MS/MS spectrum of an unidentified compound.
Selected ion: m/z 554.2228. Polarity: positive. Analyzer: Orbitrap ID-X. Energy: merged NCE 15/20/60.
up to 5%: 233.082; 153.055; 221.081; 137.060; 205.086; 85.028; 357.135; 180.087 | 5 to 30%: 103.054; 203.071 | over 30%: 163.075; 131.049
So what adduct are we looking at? [M+NH4]+
Exact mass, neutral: 536.1894
Formula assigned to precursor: C26H36NO12+
Deduce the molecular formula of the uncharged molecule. C26H32O12
Rings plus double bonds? 11
Which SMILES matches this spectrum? COc1cc(C2OCC3C(c4ccc(OC5OC(CO)C(O)C(O)C5O)c(OC)c4)OCC23O)ccc1O
Proposed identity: 8-Hydroxypinoresinol 4'-glucoside
